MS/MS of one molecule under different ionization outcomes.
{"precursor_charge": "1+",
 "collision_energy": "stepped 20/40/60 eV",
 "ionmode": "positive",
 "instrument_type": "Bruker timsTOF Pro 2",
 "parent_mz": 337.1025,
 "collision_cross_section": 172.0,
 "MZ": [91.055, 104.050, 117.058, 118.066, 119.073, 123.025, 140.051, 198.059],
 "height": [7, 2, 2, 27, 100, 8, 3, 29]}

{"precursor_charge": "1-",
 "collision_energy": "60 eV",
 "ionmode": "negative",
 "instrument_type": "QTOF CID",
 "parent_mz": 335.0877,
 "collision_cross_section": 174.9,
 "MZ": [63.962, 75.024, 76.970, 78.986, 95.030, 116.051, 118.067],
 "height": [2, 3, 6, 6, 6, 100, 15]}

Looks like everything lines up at 336.0952 from 337.1025 as [M+H]+; 336.0950 from 335.0877 as [M-H]- neutral.
{"formula": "C16H17FN2O3S", "fragments": "from the [M+H]+ precursor, 140.051 C7H7FNO+; 123.025 C7H4FO+; 119.073 C8H9N+", "smiles": "c1cccc(C(=O)NC(C)c2ccccc2NS(C)(=O)=O)c1F"}
